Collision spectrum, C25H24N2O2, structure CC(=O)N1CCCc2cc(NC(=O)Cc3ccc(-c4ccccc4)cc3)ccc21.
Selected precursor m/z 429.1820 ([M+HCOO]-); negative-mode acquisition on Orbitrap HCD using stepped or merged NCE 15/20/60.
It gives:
44.9976 / 58, 167.0856 / 999, 383.1756 / 790 (C25H23N2O2-)
